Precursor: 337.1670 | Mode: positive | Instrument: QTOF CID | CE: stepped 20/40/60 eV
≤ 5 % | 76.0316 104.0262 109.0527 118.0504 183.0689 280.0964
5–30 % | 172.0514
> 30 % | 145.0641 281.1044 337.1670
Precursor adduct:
[M+H]+
Formula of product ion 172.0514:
C9H6N3O+
Identify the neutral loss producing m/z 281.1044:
C4H8
MolecularFormula:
C19H20N4O2
Which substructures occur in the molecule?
amide; benzene ring
Top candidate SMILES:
CCC(C)Oc1ccc(NC(=O)c2ccc(-n3cnnc3)cc2)cc1
Assigned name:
N-[4-(butan-2-yloxy)phenyl]-4-(4H-1,2,4-triazol-4-yl)benzamide
